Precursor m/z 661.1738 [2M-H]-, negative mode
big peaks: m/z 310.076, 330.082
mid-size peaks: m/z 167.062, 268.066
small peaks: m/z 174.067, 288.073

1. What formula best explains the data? C15H14FN5OS
2. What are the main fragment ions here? 310.076 C15H12N5OS-; 268.066 C13H10N5S-; 167.062 C8H8FN2O-
3. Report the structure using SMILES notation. CC(=O)Nc1ccc(F)c(NCc2nc(-c3cccs3)n[nH]2)c1
4. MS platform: Bruker timsTOF Pro 2
5. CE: 20/40/60 eV combined
6. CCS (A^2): 238.3
